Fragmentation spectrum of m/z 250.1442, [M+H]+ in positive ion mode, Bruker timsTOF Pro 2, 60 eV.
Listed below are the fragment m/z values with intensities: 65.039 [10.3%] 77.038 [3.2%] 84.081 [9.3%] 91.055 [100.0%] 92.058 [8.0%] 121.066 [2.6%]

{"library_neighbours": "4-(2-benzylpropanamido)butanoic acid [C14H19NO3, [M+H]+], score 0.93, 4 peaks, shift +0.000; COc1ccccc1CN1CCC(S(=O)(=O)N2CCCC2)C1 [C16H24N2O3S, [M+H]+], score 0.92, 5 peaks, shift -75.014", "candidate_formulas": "C7H19N7OS (-1.0 ppm), C14H19NO3 (+1.7 ppm), C11H20FNO4 (-2.9 ppm), C7H16FN7O2 (+7.9 ppm), C12H16FN5 (-8.2 ppm); 8 CHNOPSFCl formulas within 10 ppm", "formula": "C14H19NO3", "precursor_ion": "C14H20NO3+", "fragments": "91.055 C7H7+, 84.081 C5H10N+, 77.038 C6H5+, 65.039 C5H5+", "diagnostic_ions": "91.055 = benzyl/tropylium, 84.081 = tetrahydropyridinium (piperidine type), 77.038 = phenyl", "smiles": "COc1ccccc1CC(=O)N1CCCC(O)C1"}
